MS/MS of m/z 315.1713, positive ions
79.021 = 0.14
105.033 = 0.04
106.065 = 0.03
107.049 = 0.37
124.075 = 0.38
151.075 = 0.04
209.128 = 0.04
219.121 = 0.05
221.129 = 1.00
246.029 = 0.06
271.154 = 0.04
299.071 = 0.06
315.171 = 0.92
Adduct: [M+H-H2O]+
Formula: C18H24N2O4
Fragments: 221.129 C12H17N2O2+; 209.128 C11H17N2O2+; 124.075 C7H10NO+; 107.049 C7H7O+; 105.033 C7H5O+
Smiles: CCCCOc1ccc(NC(=O)NCCC(O)c2ccoc2)cc1
Instrument: Orbitrap ID-X
Collision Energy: 15% (normalized)
